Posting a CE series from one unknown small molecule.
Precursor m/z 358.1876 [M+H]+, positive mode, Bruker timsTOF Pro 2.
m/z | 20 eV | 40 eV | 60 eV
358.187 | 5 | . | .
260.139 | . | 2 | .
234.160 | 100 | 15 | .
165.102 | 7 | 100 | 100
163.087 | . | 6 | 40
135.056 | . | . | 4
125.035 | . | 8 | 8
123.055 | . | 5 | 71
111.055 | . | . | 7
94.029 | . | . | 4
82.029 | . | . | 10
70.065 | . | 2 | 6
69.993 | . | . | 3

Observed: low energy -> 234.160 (C13H20N3O+) base peak; high energy -> 165.102 (C9H13N2O+) base peak.
FRAGMENTS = 234.160 C13H20N3O+, 165.102 C9H13N2O+, 163.087 C9H11N2O+, 123.055 C6H7N2O+
FORMULA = C18H23N5O3
SMILES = Cc1cc(NC(=O)N2CCC(Oc3cccnc3N3CCCC3)C2)no1
